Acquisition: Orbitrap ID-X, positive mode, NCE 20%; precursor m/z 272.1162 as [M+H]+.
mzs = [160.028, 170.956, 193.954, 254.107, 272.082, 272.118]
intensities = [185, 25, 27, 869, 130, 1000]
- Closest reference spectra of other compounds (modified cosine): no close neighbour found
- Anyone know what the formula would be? C12H18ClN3O2
- Predicted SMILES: COc1ncc(Cl)c(NCC2(O)CCCCC2)n1
